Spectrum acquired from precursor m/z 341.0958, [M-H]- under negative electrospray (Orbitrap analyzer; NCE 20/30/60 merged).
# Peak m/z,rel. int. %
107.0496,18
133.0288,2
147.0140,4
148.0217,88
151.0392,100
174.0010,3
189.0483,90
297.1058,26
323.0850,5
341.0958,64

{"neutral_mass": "342.1038", "candidate_formulas": "C16H20F2N2S2 (-1.5 ppm), C18H18N2O3S (-2.2 ppm), C13H21F2O6P (-3.8 ppm), C15H20Cl2N4O (+4.9 ppm), C18H16ClFN4 (-4.9 ppm); 49 CHNOPSFCl formulas within 5 ppm", "formula": "C18H18N2O3S", "fragments": "323.0850 C18H15N2O2S-; 297.1058 C17H17N2OS-; 189.0483 C10H9N2S-; 151.0392 C8H7O3-; 107.0496 C7H7O-", "neutral_losses": "H2O (water) to 323.0850; CO2 (carbon dioxide) to 297.1058", "smiles": "Cc1nc(-c2ccc(NC(=O)C3CC=CCC3C(=O)O)cc2)cs1"}
